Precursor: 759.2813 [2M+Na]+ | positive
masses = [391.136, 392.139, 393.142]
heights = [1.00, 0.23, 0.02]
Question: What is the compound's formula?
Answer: C17H19F3N4O2
Question: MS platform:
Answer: Bruker timsTOF Pro 2
Question: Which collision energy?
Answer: 40 eV
Question: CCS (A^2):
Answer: 262.2
